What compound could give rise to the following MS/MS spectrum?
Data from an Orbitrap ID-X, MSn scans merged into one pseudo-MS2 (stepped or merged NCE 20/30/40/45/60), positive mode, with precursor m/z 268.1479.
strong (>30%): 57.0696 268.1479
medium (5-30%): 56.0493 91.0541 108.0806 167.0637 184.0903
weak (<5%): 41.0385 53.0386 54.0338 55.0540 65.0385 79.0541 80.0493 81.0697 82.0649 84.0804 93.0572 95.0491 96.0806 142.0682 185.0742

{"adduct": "[M+H]+", "formula": "C13H21N3OS", "smiles": "CC(C)(C)C(=O)Nc1ncc(C2CCNCC2)s1"}
